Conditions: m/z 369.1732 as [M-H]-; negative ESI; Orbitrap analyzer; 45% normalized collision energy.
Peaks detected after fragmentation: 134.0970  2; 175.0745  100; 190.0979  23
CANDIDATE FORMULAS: C20H23FN4O2 (-0.1 ppm), C14H29Cl2FN6 (-2.7 ppm), C23H22N4O (+3.0 ppm); 32 CHNOPSFCl formulas within 5 ppm
FORMULA: C20H23FN4O2
FRAGMENTS: 190.0979 C10H12N3O-, 175.0745 C9H9N3O-
SMILES: Cc1nc2c(c(C)c1CC(=O)NC(C)(C)c1ccc(F)cc1)c(=O)[nH]n2C
